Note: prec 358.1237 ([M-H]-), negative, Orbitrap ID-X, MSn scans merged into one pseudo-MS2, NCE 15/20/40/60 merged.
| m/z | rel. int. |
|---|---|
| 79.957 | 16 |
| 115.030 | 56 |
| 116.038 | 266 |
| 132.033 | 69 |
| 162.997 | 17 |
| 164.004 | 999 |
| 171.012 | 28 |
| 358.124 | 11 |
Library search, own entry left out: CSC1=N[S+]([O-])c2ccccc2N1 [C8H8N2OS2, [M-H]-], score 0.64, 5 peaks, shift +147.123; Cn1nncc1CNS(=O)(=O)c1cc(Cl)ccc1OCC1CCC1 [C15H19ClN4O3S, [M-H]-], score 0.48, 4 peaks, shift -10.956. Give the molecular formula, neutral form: C18H21N3O3S. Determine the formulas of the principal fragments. 164.004 C7H4N2OS-; 116.038 C7H4N2-; 115.030 C7H3N2-. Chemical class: Organoheterocyclic compounds > Benzimidazoles > Sulfinylbenzimidazoles. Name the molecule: Rabeprazole. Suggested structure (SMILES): COCCCOc1ccnc(C[S+]([O-])c2nc3ccccc3[nH]2)c1C.
